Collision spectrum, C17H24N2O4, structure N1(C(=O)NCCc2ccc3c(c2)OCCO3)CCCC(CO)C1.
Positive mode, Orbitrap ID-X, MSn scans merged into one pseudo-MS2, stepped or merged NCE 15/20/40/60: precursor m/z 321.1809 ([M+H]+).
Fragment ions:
44.049; 26
65.039; 16
70.065; 10
81.070; 18
88.039; 17
91.054; 29
98.096; 40
116.107; 91
142.086; 48
163.075; 50
180.102; 13
321.181; 100
